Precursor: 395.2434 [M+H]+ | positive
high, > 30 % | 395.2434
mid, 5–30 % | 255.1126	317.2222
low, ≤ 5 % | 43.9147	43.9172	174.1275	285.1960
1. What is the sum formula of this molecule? C23H30N4O2
2. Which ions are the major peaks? 255.1126 C15H15N2O2+
3. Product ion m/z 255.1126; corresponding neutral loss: C8H16N2
4. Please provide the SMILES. O=C(C1CCN(c2ccc3cccc(O)c3n2)CC1)N1CCC(N2CCCC2)C1
5. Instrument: Orbitrap ID-X
6. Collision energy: 20% (normalized)
